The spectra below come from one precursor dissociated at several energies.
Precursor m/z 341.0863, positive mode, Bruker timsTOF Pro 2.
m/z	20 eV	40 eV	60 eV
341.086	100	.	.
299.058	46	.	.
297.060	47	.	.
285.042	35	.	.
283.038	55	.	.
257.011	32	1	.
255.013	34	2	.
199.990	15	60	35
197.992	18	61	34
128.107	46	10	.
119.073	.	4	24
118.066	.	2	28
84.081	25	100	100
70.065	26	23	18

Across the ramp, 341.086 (C15H22BrN2O2+) is the base peak at the low end and 84.081 (C5H10N+) at the high end.
Adduct: [M+H]+
Fragments: 297.060 C13H18BrN2O+, 255.013 C10H12BrN2O+, 197.992 C8H9BrN+, 128.107 C7H14NO+, 119.073 C8H9N+, 118.066 C8H8N+, 84.081 C5H10N+, 70.065 C4H8N+
Formula: C15H21BrN2O2
Smiles: Cc1cc(Br)ccc1NC(=O)CN(CCCO)C1CC1
Name: N-(4-bromo-2-methylphenyl)-2-[cyclopropyl(3-hydroxypropyl)amino]acetamide
